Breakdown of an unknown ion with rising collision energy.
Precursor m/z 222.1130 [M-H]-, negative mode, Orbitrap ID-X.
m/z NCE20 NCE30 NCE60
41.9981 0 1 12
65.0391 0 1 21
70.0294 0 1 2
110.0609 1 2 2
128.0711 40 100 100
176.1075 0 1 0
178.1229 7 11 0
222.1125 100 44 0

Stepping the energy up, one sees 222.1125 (C12H16NO3-) lose its lead to 128.0711 (C6H10NO2-).
Q: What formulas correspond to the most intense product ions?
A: 178.1229 C11H16NO-; 128.0711 C6H10NO2-; 65.0391 C5H5-; 41.9981 CNO-
Q: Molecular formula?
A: C12H17NO3
Q: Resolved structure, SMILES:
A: O=C(NC1(C(=O)O)CCCC1)C1CC=CC1
Q: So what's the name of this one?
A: 1-(Cyclopent-3-ene-1-carboxamido)cyclopentane-1-carboxylic acid
